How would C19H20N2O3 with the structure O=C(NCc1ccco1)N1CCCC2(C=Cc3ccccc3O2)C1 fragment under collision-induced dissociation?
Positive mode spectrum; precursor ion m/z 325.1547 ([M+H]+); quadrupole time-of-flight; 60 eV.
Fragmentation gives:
80.050 287
81.034 509
82.066 286
91.055 533
107.050 703
127.055 286
128.063 280
129.071 376
131.050 831
157.066 299
172.077 999
200.108 456
